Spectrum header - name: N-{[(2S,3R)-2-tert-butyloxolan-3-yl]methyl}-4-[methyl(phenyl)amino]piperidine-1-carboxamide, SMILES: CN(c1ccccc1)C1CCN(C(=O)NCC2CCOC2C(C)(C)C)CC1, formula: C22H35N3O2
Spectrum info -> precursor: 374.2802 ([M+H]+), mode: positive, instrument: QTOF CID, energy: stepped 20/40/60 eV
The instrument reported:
[(84.0818 27) (110.0610 4) (132.0816 4) (139.0871 3) (146.0974 9) (184.1338 4) (189.1033 23) (191.1551 8) (217.1345 7) (246.1611 3) (267.2074 20) (374.2815 100)]
CCS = 189.0
